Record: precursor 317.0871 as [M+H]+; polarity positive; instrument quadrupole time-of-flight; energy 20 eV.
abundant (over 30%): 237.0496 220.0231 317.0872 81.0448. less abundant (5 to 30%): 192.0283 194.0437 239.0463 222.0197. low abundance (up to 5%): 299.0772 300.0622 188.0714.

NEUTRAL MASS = 316.0794
PRECURSOR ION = C15H14FN4OS+
FRAGMENTS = 237.0496 C11H10FN2OS+, 220.0231 C11H7FNOS+, 194.0437 C10H9FNS+, 192.0283 C10H7FNS+, 81.0448 C4H5N2+
FORMULA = C15H13FN4OS
RDBE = 11
GROUPS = amide, benzene ring, pyrazole, thiazole, aryl fluoride
SMILES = c1cc(Cc2ncc(C(=O)NCc3cc[nH]n3)s2)ccc1F
